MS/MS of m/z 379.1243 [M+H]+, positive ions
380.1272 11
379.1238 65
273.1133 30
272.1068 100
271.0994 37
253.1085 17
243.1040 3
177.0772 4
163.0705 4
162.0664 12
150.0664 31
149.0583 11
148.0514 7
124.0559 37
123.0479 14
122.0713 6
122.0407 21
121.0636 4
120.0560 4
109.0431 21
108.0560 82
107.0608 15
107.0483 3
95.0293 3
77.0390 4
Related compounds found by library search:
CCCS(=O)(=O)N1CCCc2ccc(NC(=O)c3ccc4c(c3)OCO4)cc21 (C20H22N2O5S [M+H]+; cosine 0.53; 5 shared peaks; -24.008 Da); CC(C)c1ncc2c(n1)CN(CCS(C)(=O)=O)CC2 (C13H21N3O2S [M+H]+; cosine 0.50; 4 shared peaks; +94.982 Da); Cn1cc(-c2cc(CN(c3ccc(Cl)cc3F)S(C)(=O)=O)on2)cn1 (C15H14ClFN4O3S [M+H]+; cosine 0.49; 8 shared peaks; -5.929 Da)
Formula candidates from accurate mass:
C17H19FN4O3S (+2.2 ppm), C18H28Cl2O2S (-4.5 ppm), C14H21Cl2FN6O (+8.5 ppm); 141 CHNOPSFCl formulas within 10 ppm
Provide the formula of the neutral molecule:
C17H19FN4O3S
Rings/DBs:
10
Structure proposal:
CC(C)S(=O)(=O)N(Cc1cc(-c2cnn(C)c2)no1)c1ccccc1F
Which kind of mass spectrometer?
Bruker timsTOF Pro 2
Which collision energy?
20/40/60 eV combined
CCS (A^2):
189.8
